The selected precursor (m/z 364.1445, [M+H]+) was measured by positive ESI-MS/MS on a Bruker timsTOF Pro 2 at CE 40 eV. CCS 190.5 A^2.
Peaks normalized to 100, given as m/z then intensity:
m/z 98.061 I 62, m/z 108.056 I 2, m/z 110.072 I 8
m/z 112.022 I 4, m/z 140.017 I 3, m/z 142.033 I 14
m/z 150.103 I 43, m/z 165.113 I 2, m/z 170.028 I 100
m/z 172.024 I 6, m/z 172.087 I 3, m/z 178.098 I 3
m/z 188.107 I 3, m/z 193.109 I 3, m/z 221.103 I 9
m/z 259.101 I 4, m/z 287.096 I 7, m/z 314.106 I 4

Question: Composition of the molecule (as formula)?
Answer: C16H21N5O3S
Question: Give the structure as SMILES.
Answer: COCc1nc(C)c(C(=O)NC2CCCN(c3ccn(C)n3)C2=O)s1
